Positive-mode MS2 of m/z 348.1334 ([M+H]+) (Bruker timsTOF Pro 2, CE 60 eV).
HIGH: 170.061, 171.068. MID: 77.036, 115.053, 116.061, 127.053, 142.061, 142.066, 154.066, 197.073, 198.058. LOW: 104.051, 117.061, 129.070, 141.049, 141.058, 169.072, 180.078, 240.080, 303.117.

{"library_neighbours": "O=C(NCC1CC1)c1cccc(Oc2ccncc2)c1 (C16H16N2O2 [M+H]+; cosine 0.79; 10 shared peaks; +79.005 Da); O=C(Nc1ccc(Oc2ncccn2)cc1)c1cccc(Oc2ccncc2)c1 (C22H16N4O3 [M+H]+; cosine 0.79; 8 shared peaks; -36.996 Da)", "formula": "C20H17N3O3", "fragments": "198.058 C12H8NO2+, 197.073 C12H9N2O+, 171.068 C11H9NO+, 170.061 C11H8NO+, 142.066 C10H8N+", "smiles": "Cc1c(NC(=O)c2cccc(Oc3ccncc3)c2)cccc1C(N)=O"}
